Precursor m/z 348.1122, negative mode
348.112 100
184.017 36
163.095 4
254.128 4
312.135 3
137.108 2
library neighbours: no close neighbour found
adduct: [M-H]-
candidate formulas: C17H20ClN3O3 (+0.5 ppm), C15H16FN5O4 (+2.4 ppm), C11H20F4N3O3P (+4.7 ppm), C11H22ClF2N3O5 (-6.1 ppm), C13H24ClN5S2 (+9.5 ppm); 79 CHNOPSFCl formulas within 10 ppm
formula: C17H20ClN3O3
precursor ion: C17H19ClN3O3-
smiles: COC(=O)c1cccc(NC(=O)c2cnn(CC(C)C)c2C)c1Cl
instrument: Bruker timsTOF Pro 2
collision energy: stepped 20/40/60 eV
ccs: 188.9
